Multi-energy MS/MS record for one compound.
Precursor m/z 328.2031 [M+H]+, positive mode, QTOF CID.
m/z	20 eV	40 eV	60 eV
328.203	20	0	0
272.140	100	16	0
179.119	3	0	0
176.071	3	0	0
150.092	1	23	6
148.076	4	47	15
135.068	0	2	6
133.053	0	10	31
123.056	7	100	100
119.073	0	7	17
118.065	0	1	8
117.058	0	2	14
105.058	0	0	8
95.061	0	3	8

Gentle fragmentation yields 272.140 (C15H18N3O2+) as the main ion, while stronger fragmentation makes 123.056 (C6H7N2O+) the main ion.
{"fragments": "272.140 C15H18N3O2+, 150.092 C9H12NO+, 148.076 C9H10NO+, 133.053 C8H7NO+, 123.056 C6H7N2O+, 119.073 C8H9N+, 117.058 C8H7N+", "formula": "C19H25N3O2", "smiles": "COc1ccc2c(c1)CCN2C(=O)c1c(C)nn(C(C)(C)C)c1C"}
